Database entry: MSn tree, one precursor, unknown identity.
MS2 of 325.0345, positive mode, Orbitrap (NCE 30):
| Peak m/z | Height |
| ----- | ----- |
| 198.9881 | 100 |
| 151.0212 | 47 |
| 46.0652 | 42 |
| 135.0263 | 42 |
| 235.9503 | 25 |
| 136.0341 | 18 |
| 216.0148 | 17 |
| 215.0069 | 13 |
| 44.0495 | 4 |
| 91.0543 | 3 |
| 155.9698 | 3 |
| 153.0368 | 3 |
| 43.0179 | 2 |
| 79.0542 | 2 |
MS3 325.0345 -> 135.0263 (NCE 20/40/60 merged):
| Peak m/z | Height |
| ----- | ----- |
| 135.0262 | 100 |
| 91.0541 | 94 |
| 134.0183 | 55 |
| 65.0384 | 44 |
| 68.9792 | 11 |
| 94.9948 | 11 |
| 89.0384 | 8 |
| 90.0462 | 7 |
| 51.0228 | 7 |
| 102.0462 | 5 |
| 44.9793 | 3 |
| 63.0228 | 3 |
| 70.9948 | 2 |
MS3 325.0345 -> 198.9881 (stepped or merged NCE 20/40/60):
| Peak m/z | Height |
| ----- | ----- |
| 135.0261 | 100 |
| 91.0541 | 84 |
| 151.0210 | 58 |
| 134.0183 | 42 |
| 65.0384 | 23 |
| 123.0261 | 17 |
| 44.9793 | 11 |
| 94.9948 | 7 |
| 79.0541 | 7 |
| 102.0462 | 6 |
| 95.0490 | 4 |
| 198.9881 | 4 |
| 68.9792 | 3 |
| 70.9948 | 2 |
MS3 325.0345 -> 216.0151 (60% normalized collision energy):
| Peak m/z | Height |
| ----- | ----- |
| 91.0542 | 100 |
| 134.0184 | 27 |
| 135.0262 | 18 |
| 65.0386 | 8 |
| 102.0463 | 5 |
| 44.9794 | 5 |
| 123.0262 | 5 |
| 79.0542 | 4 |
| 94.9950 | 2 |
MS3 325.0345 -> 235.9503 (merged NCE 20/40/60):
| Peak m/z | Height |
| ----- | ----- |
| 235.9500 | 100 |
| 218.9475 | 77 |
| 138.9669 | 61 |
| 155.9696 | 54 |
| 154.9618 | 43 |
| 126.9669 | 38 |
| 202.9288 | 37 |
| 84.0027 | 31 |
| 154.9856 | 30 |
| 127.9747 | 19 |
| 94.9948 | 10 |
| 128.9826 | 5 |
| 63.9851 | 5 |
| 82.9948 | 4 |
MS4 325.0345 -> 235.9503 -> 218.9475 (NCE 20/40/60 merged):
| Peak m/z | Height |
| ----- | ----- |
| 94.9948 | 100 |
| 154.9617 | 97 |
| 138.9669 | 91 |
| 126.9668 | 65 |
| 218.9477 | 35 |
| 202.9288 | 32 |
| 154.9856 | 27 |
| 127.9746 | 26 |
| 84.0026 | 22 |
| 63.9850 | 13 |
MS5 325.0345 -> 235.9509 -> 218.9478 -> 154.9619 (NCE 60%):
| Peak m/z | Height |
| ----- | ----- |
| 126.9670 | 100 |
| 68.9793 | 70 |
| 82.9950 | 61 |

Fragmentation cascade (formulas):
C10H17N2O4S3+ -(C2H10N2O4S2)-> C8H7S+
C10H17N2O4S3+ -(C2H10N2O2S)-> C8H7O2S2+
C10H17N2O4S3+ -(C2H7NO2S)-> C8H10NO2S2+
C10H17N2O4S3+ -(C4H11NO)-> C6H6NO3S3+ -(HO)-> C6H5NO2S3+ -(H2NOS)-> C6H3OS2+
1. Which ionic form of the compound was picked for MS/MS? [M+H]+
2. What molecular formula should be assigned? C10H16N2O4S3
3. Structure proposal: CCNC1CC(C)S(=O)(=O)c2sc(S(N)(=O)=O)cc21
4. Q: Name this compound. dorzolamide
